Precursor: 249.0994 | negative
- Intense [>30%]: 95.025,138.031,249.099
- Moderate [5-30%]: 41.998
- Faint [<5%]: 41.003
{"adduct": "[M-H]-", "candidate_formulas": "C11H14N4O3 (+0.3 ppm), C9H16F2N4S (+1.2 ppm), C11H22O2S2 (+2.2 ppm), C6H15ClN8O (+3.8 ppm), C8H15FN4O4 (-4.2 ppm)", "formula": "C11H14N4O3", "fragments": "138.031 C5H4N3O2-, 95.025 C4H3N2O-, 41.998 CNO-", "smiles": "CN1CCC(CNC(=O)c2cc(=O)[nH]cn2)C1=O", "instrument": "Orbitrap ID-X", "collision_energy": "merged NCE 20/30/60"}
